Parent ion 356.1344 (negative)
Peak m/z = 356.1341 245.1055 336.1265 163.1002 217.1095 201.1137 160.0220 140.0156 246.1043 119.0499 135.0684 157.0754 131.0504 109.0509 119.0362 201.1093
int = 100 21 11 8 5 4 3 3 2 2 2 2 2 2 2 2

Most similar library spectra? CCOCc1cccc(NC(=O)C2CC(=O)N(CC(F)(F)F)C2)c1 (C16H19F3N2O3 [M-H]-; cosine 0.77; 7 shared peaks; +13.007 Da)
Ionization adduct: [M-H]-
Which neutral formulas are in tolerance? C16H22F2N3O2P (-0.3 ppm), C15H18F3N5O2 (+1.2 ppm), C12H22ClF6N3 (+2.9 ppm), C14H22F3NO6 (+4.9 ppm), C21H16FN5 (+7.6 ppm); 64 CHNOPSFCl formulas within 10 ppm
Formula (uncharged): C15H18F3N5O2
Assign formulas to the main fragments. 336.1265 C15H16F2N5O2-, 245.1055 C12H13N4O2-, 217.1095 C11H13N4O-, 201.1137 C11H13N4-, 160.0220 C6H4F2NO2-
Canonical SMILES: C(F)(F)(F)CN1CC(C(=O)Nc2cncnc2N2CCCC2)CC1=O
Instrument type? Bruker timsTOF Pro 2
Energy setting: 20/40/60 eV combined
Collision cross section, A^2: 190.1
